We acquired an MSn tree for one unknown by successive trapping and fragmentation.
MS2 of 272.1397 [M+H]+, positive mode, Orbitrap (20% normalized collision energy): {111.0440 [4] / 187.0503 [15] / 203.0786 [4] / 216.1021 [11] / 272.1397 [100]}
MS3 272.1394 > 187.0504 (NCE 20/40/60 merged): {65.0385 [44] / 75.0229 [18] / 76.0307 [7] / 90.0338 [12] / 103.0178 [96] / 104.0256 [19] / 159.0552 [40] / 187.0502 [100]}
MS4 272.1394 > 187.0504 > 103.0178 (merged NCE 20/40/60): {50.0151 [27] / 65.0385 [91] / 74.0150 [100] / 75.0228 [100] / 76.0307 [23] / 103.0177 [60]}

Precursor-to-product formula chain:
C15H18N3O2+ -(C5H11N)-> C10H7N2O2+ -(C3H4N2O)-> C7H3O+
Question: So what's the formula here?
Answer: C15H17N3O2
Question: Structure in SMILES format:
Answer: Cc1noc(-c2ccc(C(=O)N3CCCCC3)cc2)n1
